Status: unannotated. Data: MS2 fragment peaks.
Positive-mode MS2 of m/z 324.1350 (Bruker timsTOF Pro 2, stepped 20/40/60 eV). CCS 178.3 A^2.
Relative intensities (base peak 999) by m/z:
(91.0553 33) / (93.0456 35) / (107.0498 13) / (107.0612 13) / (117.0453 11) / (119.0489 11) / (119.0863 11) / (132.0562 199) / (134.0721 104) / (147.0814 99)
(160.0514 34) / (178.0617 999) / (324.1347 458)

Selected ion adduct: [M+H]+. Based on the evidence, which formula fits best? C18H17N3O3. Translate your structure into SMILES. Cn1cnc2cc(C(=O)OCC3CCOc4ccccc43)cnc21. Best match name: (3,4-dihydro-2H-1-benzopyran-4-yl)methyl 3-methyl-3H-imidazo[4,5-b]pyridine-6-carboxylate.
